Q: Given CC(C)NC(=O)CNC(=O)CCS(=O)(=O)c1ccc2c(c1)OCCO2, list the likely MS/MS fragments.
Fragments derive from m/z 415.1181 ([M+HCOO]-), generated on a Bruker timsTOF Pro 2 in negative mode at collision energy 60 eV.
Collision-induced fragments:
+++ (30-100%): 135.0454 199.0075 | ++ (5-30%): 107.0144 123.0083 63.9626
